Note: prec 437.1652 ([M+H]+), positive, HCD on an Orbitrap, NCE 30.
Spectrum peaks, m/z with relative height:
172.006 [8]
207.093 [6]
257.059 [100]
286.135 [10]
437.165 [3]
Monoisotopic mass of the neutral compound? 436.1581. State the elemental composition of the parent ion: C20H26FN4O4S+. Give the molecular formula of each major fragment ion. 286.135 C16H17FN3O+, 257.059 C10H13N2O4S+, 207.093 C11H12FN2O+, 172.006 C6H6NO3S+. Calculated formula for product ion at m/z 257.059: C10H13N2O4S+. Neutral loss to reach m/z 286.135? C4H9NO3S. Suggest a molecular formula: C20H25FN4O4S. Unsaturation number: 10. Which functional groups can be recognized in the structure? amide, aniline nitrogen, sulfonamide, benzene ring, piperazine, morpholine, aryl fluoride. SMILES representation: Cn1cc(S(=O)(=O)N2CCOCC2)cc1C(=O)N1CCN(c2ccc(F)cc2)CC1. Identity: 4-({5-[4-(4-FLUOROPHENYL)PIPERAZINE-1-CARBONYL]-1-METHYL-1H-PYRROL-3-YL}SULFONYL)MORPHOLINE.
